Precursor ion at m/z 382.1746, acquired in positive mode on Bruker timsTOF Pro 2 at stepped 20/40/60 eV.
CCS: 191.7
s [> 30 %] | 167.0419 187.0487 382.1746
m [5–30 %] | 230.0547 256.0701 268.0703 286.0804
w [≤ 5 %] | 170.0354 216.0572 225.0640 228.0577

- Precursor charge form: [M+H]+
- Candidate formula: C19H22F3N3O2
- Which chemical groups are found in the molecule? amide; pyridine; imidazole; trifluoromethyl
- Assigned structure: O=C(NC1CCOC2(CCCCC2)C1)c1c(C(F)(F)F)nc2ccccn12
